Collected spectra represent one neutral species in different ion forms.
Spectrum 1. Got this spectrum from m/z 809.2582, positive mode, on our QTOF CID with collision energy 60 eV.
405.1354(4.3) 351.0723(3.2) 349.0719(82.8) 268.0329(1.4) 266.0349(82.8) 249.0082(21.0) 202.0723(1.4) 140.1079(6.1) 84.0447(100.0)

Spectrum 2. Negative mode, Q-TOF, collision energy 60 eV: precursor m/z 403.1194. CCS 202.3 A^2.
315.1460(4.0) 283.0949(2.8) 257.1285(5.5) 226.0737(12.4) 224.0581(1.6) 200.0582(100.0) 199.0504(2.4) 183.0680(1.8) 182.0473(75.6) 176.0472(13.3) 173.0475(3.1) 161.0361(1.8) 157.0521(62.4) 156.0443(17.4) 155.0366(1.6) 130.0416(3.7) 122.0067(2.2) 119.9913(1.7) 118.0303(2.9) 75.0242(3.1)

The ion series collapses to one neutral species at 404.1255 from 809.2582 as [2M+H]+, 404.1267 from 403.1194 as [M-H]-.
What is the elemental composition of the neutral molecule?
C17H20N6O4S
Major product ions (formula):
from the [M-H]- precursor, 257.1285 C15H17N2O2-, 226.0737 C11H8N5O-, 200.0582 C9H6N5O-, 182.0473 C9H4N5-, 157.0521 C8H5N4-
Structure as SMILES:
CC(C)(C)N1CC(NC(=O)c2ccc3c(c2)S(=O)(=O)Nc2ncnn2-3)CC1=O
